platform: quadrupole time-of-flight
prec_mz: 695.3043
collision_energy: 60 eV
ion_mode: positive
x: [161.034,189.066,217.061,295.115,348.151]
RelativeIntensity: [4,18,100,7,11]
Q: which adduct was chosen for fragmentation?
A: [2M+H]+
Q: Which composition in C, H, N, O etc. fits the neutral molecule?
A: C17H21N3O5
Q: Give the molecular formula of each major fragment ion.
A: 217.061 C11H9N2O3+, 189.066 C10H9N2O2+, 161.034 C8H5N2O2+
Q: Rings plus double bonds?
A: 9
Q: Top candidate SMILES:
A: n1(CC)c(=O)[nH]c2cc(C(=O)N3CC(C)OC(CO)C3)ccc2c1=O
